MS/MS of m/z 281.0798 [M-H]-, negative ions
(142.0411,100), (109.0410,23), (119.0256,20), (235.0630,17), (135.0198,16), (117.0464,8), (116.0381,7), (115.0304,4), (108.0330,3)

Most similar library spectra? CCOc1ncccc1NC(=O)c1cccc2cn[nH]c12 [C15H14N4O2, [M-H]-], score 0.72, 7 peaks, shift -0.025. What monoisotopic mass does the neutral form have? 282.0865. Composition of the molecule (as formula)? C13H10N6O2. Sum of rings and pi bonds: 12. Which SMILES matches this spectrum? O=C(Nc1cnccc1O)c1cccc(-n2cnnn2)c1. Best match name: N-(4-hydroxypyridin-3-yl)-3-(1H-1,2,3,4-tetrazol-1-yl)benzamide. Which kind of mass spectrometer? Bruker timsTOF Pro 2. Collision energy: 40 eV. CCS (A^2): 162.1.
